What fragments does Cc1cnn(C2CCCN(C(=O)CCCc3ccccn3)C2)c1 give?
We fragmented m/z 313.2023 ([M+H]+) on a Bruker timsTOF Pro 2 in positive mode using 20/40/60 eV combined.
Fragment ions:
Mass:
148.077 120.081 92.050 162.067 119.025 313.202 84.081
Abundance:
100 75 11 4 4 3 3
